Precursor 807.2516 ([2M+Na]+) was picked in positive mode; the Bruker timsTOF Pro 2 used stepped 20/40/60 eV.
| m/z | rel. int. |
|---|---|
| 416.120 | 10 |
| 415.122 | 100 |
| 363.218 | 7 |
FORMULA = C21H20N4O2S
PRECURSOR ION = C42H40N8NaO4S2+
